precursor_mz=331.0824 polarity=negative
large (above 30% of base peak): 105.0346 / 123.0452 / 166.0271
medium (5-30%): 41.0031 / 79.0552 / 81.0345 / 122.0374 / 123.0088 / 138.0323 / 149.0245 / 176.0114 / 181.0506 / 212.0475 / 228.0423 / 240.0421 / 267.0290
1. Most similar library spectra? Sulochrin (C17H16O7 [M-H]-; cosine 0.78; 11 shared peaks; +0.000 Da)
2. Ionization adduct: [M-H]-
3. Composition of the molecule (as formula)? C17H16O7
4. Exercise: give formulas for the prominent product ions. 166.0271 C8H6O4-, 149.0245 C8H5O3-, 123.0452 C7H7O2-, 122.0374 C7H6O2-, 105.0346 C7H5O-
5. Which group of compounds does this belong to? Benzenoids > Benzene and substituted derivatives > Benzophenones
6. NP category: Polyketides > Aromatic polyketides
7. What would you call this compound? Isosulochrin
8. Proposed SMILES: COC(=O)c1cc(OC)cc(O)c1C(=O)c1c(O)cc(C)cc1O
9. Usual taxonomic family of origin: Amphisphaeriaceae
10. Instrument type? Orbitrap ID-X
11. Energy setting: 60% (normalized)
